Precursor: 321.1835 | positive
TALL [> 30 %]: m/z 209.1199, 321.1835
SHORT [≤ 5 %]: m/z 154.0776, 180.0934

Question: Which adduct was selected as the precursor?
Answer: [M+H]+
Question: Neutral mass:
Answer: 320.1761
Question: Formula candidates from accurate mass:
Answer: C15H21FN6O (+0.4 ppm), C17H25ClN4 (-1.7 ppm), C20H23F3 (+3.2 ppm), C10H21F5N6 (+4.5 ppm), C13H26FN4O2P (-4.7 ppm); 16 CHNOPSFCl formulas within 5 ppm
Question: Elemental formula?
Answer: C15H21FN6O
Question: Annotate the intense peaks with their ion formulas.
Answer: 209.1199 C10H14FN4+; 154.0776 C7H9FN3+
Question: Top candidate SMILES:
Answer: Cc1ncnc(N2CCN(Cc3nc(C(C)C)no3)CC2)c1F
Question: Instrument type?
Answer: Orbitrap ID-X
Question: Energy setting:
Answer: 20% (normalized)
